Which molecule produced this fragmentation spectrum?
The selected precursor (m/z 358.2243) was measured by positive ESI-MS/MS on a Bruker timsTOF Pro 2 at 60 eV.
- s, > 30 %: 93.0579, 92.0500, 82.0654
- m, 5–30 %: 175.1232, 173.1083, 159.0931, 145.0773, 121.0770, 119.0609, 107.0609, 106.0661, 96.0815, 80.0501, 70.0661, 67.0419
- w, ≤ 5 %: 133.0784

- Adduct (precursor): [M+H]+
- Determine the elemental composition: C19H27N5O2
- Inferred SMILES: Cc1nn(C)c(C)c1OCC(=O)NC1CCN(Cc2ccncc2)CC1
